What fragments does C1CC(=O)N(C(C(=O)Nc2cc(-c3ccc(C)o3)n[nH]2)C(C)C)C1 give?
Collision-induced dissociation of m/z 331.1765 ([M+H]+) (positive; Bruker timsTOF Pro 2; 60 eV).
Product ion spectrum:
- <5%: 229.109 [C12H13N4O+]	84.082 [C5H10N+]
- 5-30%: 112.113 [C7H14N+]	98.061 [C5H8NO+]	72.082 [C4H10N+]	69.035 [C4H5O+]
- >30%: 140.108 [C8H14NO+]	86.061 [C4H8NO+]
